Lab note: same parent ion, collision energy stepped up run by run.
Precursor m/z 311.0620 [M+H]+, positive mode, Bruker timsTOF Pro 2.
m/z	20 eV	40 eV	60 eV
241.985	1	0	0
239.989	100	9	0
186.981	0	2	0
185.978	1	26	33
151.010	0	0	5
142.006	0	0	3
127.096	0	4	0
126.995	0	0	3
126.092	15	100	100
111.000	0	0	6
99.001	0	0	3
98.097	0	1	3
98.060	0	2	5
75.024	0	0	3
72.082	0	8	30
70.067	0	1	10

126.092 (C7H12NO+) becomes the base peak at high energy, while 239.989 (C10H7ClNO2S+) holds that role at low energy.
{"fragments": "239.989 C10H7ClNO2S+; 185.978 C7H5ClNOS+; 126.092 C7H12NO+; 72.082 C4H10N+", "formula": "C14H15ClN2O2S", "smiles": "O=C(CCSc1nc2cc(Cl)ccc2o1)N1CCCC1", "name": "3-[(5-chloro-1,3-benzoxazol-2-yl)sulfanyl]-1-(pyrrolidin-1-yl)propan-1-one"}
